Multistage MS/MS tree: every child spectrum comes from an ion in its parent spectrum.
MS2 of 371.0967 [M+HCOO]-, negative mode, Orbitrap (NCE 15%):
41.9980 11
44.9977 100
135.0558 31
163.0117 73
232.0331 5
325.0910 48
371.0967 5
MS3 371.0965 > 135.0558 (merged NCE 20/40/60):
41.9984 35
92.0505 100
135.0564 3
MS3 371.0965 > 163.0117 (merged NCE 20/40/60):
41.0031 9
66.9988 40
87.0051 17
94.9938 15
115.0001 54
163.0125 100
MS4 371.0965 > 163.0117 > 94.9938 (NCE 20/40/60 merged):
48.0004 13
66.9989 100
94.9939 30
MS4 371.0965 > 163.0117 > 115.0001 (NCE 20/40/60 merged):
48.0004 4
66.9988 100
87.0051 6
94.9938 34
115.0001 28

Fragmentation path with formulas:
C15H14F3N4O4- -(C8H7F3N2O3)-> C7H7N2O-
- Which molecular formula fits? C14H13F3N4O2
- SMILES: O=C(NCCn1nc(C(F)(F)F)ccc1=O)Nc1ccccc1
